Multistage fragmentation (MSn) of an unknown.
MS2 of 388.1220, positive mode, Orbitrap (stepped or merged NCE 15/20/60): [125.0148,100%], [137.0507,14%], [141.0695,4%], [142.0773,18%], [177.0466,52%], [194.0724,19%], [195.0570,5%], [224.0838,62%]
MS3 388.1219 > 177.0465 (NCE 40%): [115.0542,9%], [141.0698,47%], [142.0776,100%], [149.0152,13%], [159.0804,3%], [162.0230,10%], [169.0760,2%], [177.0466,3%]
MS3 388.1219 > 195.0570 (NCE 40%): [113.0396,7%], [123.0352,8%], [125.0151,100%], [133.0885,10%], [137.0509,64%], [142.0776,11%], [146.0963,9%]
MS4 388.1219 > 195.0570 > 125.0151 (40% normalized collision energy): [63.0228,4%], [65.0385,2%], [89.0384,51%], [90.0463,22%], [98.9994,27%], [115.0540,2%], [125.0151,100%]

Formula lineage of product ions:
C20H20ClFN3O2+ -(C9H10FN3O2)-> C11H10Cl+
C20H20ClFN3O2+ -(C9H8FN3O)-> C11H12ClO+ -(C4H6O)-> C7H6Cl+
ADDUCT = [M+H]+
FORMULA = C20H19ClFN3O2
SMILES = Fc1ccc(-c2noc(CNC3(Cc4ccc(Cl)cc4)CCOC3)n2)cc1
